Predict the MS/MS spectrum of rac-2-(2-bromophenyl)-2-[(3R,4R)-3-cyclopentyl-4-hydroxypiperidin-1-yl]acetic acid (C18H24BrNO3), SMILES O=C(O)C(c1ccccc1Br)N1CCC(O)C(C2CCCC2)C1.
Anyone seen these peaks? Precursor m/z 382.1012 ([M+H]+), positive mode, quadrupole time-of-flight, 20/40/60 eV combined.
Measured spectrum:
77.0386 = 3%
78.0464 = 9%
79.0540 = 4%
81.0703 = 10%
82.0650 = 6%
84.0810 = 4%
106.0417 = 3%
122.0974 = 12%
134.0371 = 100%
150.1278 = 4%
151.1370 = 9%
152.1444 = 31%
168.9651 = 5%
197.9746 = 2%
336.0963 = 3%
364.0902 = 23%
382.1014 = 75%
CCS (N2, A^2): 180.4
